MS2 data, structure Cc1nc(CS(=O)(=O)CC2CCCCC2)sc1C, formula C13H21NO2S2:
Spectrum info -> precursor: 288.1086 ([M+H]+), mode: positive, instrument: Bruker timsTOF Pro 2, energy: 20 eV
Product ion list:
**>30%** 126.038 127.046 288.110
**5-30%** 224.147
Ion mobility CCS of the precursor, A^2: 169.9
